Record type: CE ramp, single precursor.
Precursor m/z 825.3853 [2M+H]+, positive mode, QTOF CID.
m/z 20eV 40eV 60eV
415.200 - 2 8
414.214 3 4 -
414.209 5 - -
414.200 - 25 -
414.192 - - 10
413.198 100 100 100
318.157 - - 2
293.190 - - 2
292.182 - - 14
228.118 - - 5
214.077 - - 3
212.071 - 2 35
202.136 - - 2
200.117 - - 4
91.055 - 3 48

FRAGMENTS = 413.198 C25H25N4O2+, 212.071 C13H10NO2+, 91.055 C7H7+
FORMULA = C25H24N4O2
SMILES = O=C(c1ccc(OCc2ccccc2)nc1)N1CCC(c2nc3ccccc3[nH]2)CC1
